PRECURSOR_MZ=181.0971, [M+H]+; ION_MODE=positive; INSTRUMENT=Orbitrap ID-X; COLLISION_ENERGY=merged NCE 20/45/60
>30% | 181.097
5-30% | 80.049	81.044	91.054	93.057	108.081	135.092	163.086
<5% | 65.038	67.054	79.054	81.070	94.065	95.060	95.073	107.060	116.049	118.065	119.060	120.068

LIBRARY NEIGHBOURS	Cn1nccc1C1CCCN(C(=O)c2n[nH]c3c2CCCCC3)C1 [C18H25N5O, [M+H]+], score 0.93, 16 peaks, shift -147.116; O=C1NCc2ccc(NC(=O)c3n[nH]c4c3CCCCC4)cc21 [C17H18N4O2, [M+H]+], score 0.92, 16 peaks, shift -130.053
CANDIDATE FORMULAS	C9H12N2O2 (-0.3 ppm), C4H13ClN6 (+4.5 ppm)
FORMULA	C9H12N2O2
FRAGMENTS	163.086 C9H11N2O+; 135.092 C8H11N2+; 119.060 C7H7N2+; 118.065 C8H8N+; 107.060 C6H7N2+; 93.057 C6H7N+; 81.044 C4H5N2+
NEUTRAL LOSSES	H2O (water) to 163.086; CH2O2 (formic acid (or H2O + CO)) to 135.092
SMILES	c12[nH]nc(C(=O)O)c1CCCCC2
